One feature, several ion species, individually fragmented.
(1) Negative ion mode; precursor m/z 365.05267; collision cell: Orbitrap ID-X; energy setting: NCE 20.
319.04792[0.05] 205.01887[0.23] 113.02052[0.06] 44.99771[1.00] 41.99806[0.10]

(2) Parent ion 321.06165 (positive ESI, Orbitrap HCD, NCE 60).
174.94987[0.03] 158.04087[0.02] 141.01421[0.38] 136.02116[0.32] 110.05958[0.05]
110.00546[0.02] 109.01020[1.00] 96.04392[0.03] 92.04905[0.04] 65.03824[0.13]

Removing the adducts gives 320.0545 from 365.05267 as [M+HCOO]-; 320.0544 from 321.06165 as [M+H]+.
Proposed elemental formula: C14H10F2N4OS
Assign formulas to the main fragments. from the [M+HCOO]- precursor, 319.04792 C14H9F2N4OS-; 205.01887 C8H5N4OS-; 113.02052 C6H3F2-; 41.99806 CNO-
Structure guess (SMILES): O=C(NCc1cn(-c2ccsc2)nn1)c1c(F)cccc1F
